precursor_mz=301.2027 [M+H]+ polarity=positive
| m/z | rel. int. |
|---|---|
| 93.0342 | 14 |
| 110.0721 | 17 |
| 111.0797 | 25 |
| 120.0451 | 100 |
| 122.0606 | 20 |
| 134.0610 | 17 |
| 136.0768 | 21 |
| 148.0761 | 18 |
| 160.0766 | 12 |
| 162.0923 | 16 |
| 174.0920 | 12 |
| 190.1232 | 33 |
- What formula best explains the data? C17H24N4O
- Major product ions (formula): 190.1232 C12H16NO+; 162.0923 C10H12NO+; 148.0761 C9H10NO+; 136.0768 C8H10NO+; 134.0610 C8H8NO+; 122.0606 C7H8NO+; 120.0451 C7H6NO+; 110.0721 C5H8N3+
- What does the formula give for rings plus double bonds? 8
- Which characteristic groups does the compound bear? aniline nitrogen; benzene ring; piperidine
- What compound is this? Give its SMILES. Cc1nnc(COc2ccccc2N2CCCC(C)C2)n1C
- MS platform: Bruker timsTOF Pro 2
- CE: 60 eV
- Collision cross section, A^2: 170.3
